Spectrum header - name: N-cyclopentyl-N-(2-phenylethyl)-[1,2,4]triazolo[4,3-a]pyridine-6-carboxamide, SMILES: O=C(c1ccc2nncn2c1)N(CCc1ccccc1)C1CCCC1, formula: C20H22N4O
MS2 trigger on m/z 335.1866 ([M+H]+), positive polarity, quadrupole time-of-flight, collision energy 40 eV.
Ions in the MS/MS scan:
strong (>30%): 119.048 [C8H7O+] 148.051 [C7H6N3O+] 267.125 [C15H15N4O+]
medium (5-30%): 96.056 105.070 [C8H9+] 120.056 [C6H6N3+] 120.081 [C8H10N+] 163.062 [C7H7N4O+] 188.144 [C13H18N+] 335.187 [C20H23N4O+]
weak (<5%): 118.040 [C6H4N3+] 176.070 [C8H8N4O+]
CCS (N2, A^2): 180.0
